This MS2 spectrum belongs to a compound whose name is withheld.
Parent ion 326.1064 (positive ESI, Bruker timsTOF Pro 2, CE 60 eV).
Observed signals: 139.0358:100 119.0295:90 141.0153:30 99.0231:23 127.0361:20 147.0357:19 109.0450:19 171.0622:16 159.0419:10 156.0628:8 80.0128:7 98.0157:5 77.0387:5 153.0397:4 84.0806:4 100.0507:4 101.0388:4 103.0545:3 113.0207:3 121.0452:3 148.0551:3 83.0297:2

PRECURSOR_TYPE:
[M+H]+
How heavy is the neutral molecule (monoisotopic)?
325.0986
Which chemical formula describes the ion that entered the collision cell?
C13H14F2N5O3+
Fragment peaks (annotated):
171.0622 C9H9F2O+, 156.0628 C8H8F2N+, 139.0358 C8H5F2+, 119.0295 C8H4F+, 113.0207 C6H3F2+, 109.0450 C7H6F+, 80.0128 C4H2NO+, 77.0387 C6H5+
Suggest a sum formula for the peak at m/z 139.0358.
C8H5F2+
Product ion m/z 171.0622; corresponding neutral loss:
C4H5N5O2
Notable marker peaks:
109.0450 = fluorobenzyl, 77.0387 = phenyl
What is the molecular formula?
C13H13F2N5O3
Ring/double-bond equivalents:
9
Structural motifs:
ester; amide; methoxy; benzene ring; aryl fluoride
Translate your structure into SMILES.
COC(=O)C(C)(NC(=O)Cn1cnnn1)c1cc(F)ccc1F
